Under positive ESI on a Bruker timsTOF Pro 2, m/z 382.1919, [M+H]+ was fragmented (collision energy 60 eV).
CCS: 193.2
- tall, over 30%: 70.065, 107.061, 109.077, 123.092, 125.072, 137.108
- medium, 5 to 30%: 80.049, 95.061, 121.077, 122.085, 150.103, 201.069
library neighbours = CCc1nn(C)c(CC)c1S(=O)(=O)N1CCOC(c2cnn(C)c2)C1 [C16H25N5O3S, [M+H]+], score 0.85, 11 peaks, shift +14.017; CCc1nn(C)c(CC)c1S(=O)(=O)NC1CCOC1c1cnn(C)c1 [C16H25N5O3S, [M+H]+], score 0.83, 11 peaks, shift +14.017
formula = C17H27N5O3S
fragments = 137.108 C8H13N2+; 125.072 C6H9N2O+; 109.077 C6H9N2+; 107.061 C6H7N2+; 70.065 C4H8N+
smiles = CCc1nn(C)c(CC)c1S(=O)(=O)NC1CCOC1c1cnn(CC)c1
name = 3,5-diethyl-N-[(2R,3S)-2-(1-ethyl-1H-pyrazol-4-yl)oxolan-3-yl]-1-methyl-1H-pyrazole-4-sulfonamide
